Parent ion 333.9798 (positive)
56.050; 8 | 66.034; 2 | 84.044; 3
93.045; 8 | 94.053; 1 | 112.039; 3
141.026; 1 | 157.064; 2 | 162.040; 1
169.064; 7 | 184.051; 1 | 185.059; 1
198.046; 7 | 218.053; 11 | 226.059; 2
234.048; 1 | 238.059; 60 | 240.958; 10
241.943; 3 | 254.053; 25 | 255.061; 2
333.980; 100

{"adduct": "[M+H]+", "formula": "C11H7BrF3N3O", "smiles": "Oc1cccnc1Nc1ncc(C(F)(F)F)cc1Br", "instrument": "Orbitrap ID-X, MSn scans merged into one pseudo-MS2", "collision_energy": "NCE 15/20/40/45/60 merged"}
